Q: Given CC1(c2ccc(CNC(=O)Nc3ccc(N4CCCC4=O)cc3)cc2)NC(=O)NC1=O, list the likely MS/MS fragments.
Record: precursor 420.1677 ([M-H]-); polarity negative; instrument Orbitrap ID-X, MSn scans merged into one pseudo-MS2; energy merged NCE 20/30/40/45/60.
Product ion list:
40.019 4 "C2H2N-"; 41.998 35 "CNO-"; 106.054 5 "C6H6N2-"; 132.082 15 "C9H10N-"; 133.041 3 "C7H5N2O-"; 147.057 2 "C8H7N2O-"; 175.088 100 "C10H11N2O-"; 218.094 50 "C11H12N3O2-"; 420.169 13 "C22H22N5O4-"
